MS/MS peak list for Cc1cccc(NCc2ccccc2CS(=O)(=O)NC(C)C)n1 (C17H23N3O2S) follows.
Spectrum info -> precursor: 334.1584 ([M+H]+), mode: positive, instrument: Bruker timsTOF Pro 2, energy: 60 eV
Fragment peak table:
     mass   rel_int     label
-----------------------------
  77.0391       195     C6H5+
  91.0546       670     C7H7+
  92.0503       733    C6H6N+
  93.0701       411     C7H9+
 103.0547       226     C8H7+
 104.0621       166     C8H8+
 105.0700       204     C8H9+
 108.0685       101   C6H8N2+
 117.0578       275    C8H7N+
 118.0656      1000    C8H8N+
 120.0813       408   C8H10N+
 167.0734        73   C12H9N+
 182.0940       110
 194.0968       396  C14H12N+
 195.0961       147 C10H15N2S+
 196.1126        92  C14H14N+
 197.1085       248 C13H13N2+
 209.1081       264 C14H13N2+
 211.1236       103 C14H15N2+
